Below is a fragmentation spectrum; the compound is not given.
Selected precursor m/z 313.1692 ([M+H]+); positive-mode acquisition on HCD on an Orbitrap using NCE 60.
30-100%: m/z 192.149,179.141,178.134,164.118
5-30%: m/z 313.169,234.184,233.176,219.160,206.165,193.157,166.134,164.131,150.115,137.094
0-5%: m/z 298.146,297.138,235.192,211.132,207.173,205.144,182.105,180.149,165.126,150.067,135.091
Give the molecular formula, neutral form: C14H24N4O2S
Substructures: sulfonamide, piperazine, pyrimidine
Identified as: 4-tert-butyl-6-(4-methanesulfonylpiperazin-1-yl)-2-methylpyrimidine
Proposed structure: CS(=O)(=O)N1CCN(c2cc(C(C)(C)C)nc(C)n2)CC1
